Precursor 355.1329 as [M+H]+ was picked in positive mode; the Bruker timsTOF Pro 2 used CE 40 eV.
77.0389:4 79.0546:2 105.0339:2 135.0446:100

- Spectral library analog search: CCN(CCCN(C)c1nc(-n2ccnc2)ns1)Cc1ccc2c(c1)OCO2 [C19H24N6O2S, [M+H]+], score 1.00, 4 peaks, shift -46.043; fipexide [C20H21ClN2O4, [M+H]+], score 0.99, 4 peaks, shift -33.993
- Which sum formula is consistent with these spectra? C16H22N2O5S
- Resolved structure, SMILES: CCN(CC(=O)NC1CCS(=O)(=O)C1)Cc1ccc2c(c1)OCO2
- Which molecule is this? 2-{[(1,3-dioxaindan-5-yl)methyl](ethyl)amino}-N-(1,1-dioxo-1lambda6-thiolan-3-yl)acetamide
